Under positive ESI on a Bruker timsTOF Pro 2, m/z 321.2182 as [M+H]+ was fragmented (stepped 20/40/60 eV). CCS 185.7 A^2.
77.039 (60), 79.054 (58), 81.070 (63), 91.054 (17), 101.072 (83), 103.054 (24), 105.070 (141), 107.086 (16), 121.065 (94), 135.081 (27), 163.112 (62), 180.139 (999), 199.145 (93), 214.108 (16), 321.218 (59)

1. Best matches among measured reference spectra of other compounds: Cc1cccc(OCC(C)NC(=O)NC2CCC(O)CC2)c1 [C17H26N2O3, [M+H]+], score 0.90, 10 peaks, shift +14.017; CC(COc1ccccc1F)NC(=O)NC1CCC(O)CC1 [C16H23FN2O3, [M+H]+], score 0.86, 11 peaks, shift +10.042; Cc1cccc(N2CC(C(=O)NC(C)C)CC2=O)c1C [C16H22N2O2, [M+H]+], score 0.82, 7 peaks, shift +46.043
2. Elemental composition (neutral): C18H28N2O3
3. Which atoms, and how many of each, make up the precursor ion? C18H29N2O3+
4. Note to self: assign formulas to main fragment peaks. 199.145 C10H19N2O2+; 180.139 C11H18NO+; 121.065 C8H9O+; 105.070 C8H9+; 101.072 C4H9N2O+
5. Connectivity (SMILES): Cc1cccc(C)c1OCC(C)NC(=O)NC1CCC(O)CC1
6. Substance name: 3-[1-(2,6-dimethylphenoxy)propan-2-yl]-1-(4-hydroxycyclohexyl)urea
